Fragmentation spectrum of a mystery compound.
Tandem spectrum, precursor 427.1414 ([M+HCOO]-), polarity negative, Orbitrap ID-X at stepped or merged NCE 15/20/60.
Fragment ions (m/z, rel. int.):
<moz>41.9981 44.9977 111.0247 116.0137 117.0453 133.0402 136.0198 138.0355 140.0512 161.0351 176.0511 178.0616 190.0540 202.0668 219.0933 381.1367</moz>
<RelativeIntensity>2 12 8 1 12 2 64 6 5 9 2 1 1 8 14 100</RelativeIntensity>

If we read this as [M+HCOO]-, the neutral should be 427.1414 - 44.9982 = 382.1432 Da.
Formula: C20H19FN4O3, -2.4 ppm, RDBE 13 (one of 60 candidates at 5 ppm).
Fragments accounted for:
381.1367 C20H18FN4O3-, loss of formic acid from the adduct (CH2O2)
161.0351 C8H5N2O2-, loss of C13H15FN2O3
138.0355 C7H5FNO-, loss of C14H15N3O4
117.0453 C7H5N2-, loss of C14H15FN2O5
ID: O=C(NCC(=O)N1CCC(c2noc3cc(F)ccc23)CC1)c1cccnc1  FORMULA: C20H19FN4O3
